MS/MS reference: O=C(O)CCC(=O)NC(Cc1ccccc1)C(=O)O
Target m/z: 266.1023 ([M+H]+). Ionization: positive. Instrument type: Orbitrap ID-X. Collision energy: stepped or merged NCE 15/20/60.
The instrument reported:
- > 30 %: 103.0538 [C8H7+]; 120.0806 [C8H10N+]; 166.0864 [C9H12NO2+]; 202.0865 [C12H12NO2+]; 220.0970 [C12H14NO3+]
- 5–30 %: 55.0176 [C3H3O+]; 73.0280 [C3H5O2+]; 79.0538 [C6H7+]; 93.0694 [C7H9+]; 101.0232 [C4H5O3+]; 230.0814 [C13H12NO3+]; 248.0918 [C13H14NO4+]; 266.1022 [C13H16NO5+]
- ≤ 5 %: 45.0333 [C2H5O+]; 91.0539 [C7H7+]; 107.0488; 131.0491 [C9H7O+]; 149.0598 [C9H9O2+]; 156.0803 [C11H10N+]
